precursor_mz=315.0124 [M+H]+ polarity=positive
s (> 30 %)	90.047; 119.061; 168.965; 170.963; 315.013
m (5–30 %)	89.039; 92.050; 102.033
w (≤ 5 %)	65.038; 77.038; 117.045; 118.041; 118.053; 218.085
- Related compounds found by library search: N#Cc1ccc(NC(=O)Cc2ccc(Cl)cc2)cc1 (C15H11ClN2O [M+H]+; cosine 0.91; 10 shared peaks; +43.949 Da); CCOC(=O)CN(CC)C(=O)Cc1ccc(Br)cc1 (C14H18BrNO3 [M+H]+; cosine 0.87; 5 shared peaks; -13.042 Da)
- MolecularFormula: C15H11BrN2O
- Annotated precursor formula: C15H12BrN2O+
- Identify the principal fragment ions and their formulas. 168.965 C7H6Br+, 119.061 C7H7N2+, 118.053 C7H6N2+, 102.033 C7H4N+, 92.050 C6H6N+, 90.047 C7H6+, 89.039 C7H5+
- Substructures: amide; nitrile; benzene ring; aryl bromide
- SMILES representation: N#Cc1ccc(NC(=O)Cc2ccc(Br)cc2)cc1
- Annotated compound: 2-(4-bromophenyl)-N-(4-cyanophenyl)acetamide
- MS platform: Bruker timsTOF Pro 2
- CE: 20/40/60 eV combined
- CCS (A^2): 172.5
